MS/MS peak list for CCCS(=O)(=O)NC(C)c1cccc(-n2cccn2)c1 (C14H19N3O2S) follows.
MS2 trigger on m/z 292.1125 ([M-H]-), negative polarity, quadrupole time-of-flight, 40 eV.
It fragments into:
**S (over 30%)** 63.9632 / 107.0174 / 143.0611 / 148.0431 / 159.0921
**M (5 to 30%)** 64.9706 / 67.0307 / 77.9781 / 104.9892 / 116.0504
**W (up to 5%)** 142.0654
CCS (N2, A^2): 170.6
